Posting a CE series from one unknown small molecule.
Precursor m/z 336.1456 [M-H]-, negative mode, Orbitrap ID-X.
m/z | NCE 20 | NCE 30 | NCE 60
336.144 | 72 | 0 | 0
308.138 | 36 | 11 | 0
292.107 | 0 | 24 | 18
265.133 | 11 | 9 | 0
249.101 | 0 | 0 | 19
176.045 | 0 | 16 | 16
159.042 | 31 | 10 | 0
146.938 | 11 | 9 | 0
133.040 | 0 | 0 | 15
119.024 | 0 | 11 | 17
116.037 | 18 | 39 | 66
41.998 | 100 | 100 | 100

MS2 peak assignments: 292.107 C17H14N3O2-; 41.998 CNO-. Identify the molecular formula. C18H19N5O2. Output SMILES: CC(C)(C)c1ccc(Oc2nnnn2-c2ccc(C(N)=O)cc2)cc1.
